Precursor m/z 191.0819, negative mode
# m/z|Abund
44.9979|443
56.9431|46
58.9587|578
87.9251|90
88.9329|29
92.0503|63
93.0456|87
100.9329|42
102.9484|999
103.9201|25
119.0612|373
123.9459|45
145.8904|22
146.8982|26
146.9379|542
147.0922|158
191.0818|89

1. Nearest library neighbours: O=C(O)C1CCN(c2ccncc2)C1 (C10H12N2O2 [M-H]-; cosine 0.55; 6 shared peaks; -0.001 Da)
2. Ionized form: [M-H]-
3. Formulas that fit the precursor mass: C5H13ClN6 (+0.8 ppm), C10H12N2O2 (-3.7 ppm)
4. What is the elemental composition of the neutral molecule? C10H12N2O2
5. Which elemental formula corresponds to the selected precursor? C10H11N2O2-
6. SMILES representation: O=C(O)c1ccnc(NC2CCC2)c1
7. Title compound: 2-(Cyclobutylamino)isonicotinic acid
8. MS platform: Orbitrap ID-X, MSn scans merged into one pseudo-MS2
9. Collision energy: NCE 15/20/40/60 merged
